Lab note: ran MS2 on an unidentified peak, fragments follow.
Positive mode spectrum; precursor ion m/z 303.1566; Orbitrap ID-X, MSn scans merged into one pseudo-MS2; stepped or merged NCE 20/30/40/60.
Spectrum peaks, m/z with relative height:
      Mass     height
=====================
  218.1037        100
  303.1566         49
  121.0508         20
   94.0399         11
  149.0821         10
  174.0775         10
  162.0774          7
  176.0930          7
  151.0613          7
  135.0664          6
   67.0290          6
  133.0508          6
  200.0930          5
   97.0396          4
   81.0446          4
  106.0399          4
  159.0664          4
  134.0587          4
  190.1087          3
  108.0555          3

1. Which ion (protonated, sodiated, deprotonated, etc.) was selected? [M+H]+
2. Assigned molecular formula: C14H18N6O2
3. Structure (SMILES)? Cc1nnc2c(N3CCOC(C(=O)NC4CC4)C3)nccn12
